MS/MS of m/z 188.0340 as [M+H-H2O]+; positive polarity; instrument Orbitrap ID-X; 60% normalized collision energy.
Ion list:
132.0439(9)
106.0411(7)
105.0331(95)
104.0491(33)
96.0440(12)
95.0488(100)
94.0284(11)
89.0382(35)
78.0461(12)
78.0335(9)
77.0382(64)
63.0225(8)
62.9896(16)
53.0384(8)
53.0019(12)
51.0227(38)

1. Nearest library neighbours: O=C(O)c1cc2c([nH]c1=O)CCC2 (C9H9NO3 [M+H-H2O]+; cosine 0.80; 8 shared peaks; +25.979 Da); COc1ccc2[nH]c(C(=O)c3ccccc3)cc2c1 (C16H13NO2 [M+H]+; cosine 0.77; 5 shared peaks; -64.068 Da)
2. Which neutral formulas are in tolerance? C8H9F2NOS (0.0 ppm), C10H7NO4 (-1.1 ppm), C5H8ClN5O2 (+3.1 ppm)
3. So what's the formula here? C10H7NO4
4. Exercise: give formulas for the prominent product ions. 132.0439 C8H6NO+; 96.0440 C5H6NO+; 94.0284 C5H4NO+; 78.0335 C5H4N+; 51.0227 C4H3+
5. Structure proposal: c1ccoc1-c1ccc(C(=O)O)c(=O)[nH]1
